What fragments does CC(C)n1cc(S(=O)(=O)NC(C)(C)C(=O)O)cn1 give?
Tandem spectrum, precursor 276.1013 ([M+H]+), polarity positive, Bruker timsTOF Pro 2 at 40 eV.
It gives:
68.0377  22
69.0452  257
79.9802  43
83.0246  82
104.0709  24
130.9918  999
132.9876  63
138.0236  21
148.0182  750
150.0149  33
188.0495  355
234.0552  42
